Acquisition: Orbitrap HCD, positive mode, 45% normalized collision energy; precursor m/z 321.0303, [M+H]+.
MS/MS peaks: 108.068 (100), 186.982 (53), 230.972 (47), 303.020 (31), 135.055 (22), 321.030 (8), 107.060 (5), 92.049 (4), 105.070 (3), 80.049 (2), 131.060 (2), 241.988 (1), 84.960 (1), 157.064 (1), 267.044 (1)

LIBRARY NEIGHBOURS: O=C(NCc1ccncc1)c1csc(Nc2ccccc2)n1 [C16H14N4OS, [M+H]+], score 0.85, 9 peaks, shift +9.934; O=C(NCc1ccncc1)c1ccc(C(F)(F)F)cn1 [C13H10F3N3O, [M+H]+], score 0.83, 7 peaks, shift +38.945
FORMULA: C14H10Cl2N4O
FRAGMENTS: 303.020 C14H9Cl2N4+; 186.982 C7H5Cl2N2+; 135.055 C7H7N2O+; 108.068 C6H8N2+; 107.060 C6H7N2+; 92.049 C6H6N+
SMILES: O=C(NCc1ccncc1)c1cn2cc(Cl)cc(Cl)c2n1
